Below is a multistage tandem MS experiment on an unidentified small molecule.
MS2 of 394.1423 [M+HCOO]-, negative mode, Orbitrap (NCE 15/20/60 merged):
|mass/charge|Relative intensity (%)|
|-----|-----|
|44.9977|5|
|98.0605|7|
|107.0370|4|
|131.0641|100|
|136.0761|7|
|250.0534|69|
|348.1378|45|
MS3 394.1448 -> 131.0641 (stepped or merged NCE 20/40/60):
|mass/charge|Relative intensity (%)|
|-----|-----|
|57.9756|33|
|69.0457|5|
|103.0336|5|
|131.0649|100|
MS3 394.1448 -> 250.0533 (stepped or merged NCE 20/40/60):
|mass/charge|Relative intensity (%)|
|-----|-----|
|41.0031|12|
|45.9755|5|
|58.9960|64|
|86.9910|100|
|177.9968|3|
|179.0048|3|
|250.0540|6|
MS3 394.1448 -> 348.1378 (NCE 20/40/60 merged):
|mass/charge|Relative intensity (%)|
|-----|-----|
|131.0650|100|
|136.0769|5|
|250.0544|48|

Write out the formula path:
C18H24N3O5S- -(C13H13NO5)-> C5H11N2S-
C18H24N3O5S- -(C6H12N2O2)-> C12H12NO3S-
C18H24N3O5S- -(CH2O2)-> C17H22N3O3S-
What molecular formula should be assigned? C17H23N3O3S
Predicted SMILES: CCN=C1SC(C(=O)Nc2cccc(OCC)c2)CC(=O)N1CC
